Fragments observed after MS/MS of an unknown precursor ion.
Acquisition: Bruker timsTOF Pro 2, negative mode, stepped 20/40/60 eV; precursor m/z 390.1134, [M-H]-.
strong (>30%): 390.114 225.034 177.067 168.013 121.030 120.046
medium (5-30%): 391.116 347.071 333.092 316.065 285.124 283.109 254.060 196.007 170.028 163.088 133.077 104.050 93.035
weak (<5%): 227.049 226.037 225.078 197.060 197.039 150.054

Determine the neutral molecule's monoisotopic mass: 391.1202
Formula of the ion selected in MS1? C18H20N3O5S-
m/z 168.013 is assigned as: C7H6NO2S-
What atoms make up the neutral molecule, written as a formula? C18H21N3O5S
Assigned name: 3-[(1,3-dioxaindan-5-yl)methyl]-3-methyl-1-{[4-(methylsulfamoyl)phenyl]methyl}urea
Suggested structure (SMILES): CNS(=O)(=O)c1ccc(CNC(=O)N(C)Cc2ccc3c(c2)OCO3)cc1
